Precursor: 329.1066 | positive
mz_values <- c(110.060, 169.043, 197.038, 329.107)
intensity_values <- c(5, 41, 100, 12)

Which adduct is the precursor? [M+H]+. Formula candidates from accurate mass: C16H16N4O2S (-0.2 ppm), C11H20O11 (-3.8 ppm), C15H20O6S (+3.9 ppm), C13H23ClFO4P (-4.0 ppm); 34 CHNOPSFCl formulas within 5 ppm. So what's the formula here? C16H16N4O2S. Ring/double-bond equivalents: 11. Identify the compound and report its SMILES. Cc1ccc(-c2noc(CSc3nc(=O)c(C)c(C)[nH]3)n2)cc1. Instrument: Orbitrap ID-X. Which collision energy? NCE 20%.
